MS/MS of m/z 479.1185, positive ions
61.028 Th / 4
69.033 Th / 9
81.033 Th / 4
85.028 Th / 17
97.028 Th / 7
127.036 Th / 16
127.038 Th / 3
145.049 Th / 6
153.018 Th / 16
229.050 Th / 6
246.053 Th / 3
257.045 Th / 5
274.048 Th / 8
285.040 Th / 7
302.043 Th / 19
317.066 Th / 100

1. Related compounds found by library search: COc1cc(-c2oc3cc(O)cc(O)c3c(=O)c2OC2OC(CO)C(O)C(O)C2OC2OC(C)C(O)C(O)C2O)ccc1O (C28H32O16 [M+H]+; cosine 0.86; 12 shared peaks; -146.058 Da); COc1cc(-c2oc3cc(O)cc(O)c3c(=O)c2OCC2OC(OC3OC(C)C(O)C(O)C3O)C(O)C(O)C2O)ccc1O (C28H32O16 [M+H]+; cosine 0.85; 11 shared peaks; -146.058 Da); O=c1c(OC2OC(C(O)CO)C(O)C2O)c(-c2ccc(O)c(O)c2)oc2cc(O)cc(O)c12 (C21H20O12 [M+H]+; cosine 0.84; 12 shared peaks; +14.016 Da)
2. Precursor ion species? [M+H]+
3. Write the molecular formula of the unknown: C22H22O12
4. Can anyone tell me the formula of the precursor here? C22H23O12+
5. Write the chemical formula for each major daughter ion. 317.066 C16H13O7+, 302.043 C15H10O7+, 153.018 C7H5O4+, 85.028 C4H5O2+, 69.033 C4H5O+
6. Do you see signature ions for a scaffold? 153.018 = flavonoid A-ring RDA ion (1,3A+)
7. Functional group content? phenol; alcohol; methoxy; glycoside; benzene ring
8. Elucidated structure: c12c(O)cc(O)cc1oc(-c1ccc(O)c(OC)c1)c(OC1OC(CO)C(O)C(O)C1O)c2=O
9. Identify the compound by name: isorhamnetin-3-O-glucoside
10. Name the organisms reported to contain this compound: Ginkgo biloba, Brassica rapa, Anthyllis onobrychoides and others
11. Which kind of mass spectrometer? Orbitrap ID-X
12. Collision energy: merged NCE 15/20/60
